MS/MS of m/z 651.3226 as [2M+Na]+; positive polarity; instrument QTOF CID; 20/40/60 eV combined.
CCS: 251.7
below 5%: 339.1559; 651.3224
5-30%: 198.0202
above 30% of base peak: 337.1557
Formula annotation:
C15H26N2O3S
Which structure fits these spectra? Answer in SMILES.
CC1CN(C(=O)NCC2CCCS2(=O)=O)C2CCCCC12
